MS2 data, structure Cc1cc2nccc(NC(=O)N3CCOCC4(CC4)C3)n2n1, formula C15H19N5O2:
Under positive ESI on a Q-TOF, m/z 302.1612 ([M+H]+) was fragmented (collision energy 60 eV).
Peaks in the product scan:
m/z 79.030: 6 = C4H3N2+ / 90.022: 13 = C5H2N2+ / 100.076: 7 = C5H10NO+ / 105.046: 43 = C6H5N2+ / 107.025: 17 / 117.033: 30 / 132.057: 16 = C7H6N3+ / 134.036: 21 / 135.043: 6 = C8H7O2+ / 148.051: 27 / 160.038: 100 / 175.062: 40 = C8H7N4O+.
Ion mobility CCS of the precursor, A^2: 172.6
